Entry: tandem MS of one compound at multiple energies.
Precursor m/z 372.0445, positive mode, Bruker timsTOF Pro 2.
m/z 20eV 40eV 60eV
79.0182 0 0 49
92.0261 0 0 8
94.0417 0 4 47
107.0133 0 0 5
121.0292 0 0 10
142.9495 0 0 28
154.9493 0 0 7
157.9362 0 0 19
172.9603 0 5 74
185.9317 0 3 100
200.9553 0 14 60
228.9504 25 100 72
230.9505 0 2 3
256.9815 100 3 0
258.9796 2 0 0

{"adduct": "[M+H]+", "formula": "C15H18BrNO5", "smiles": "CCOc1c(Br)cc(C(=O)N(CC(=O)O)C2CC2)cc1OC"}
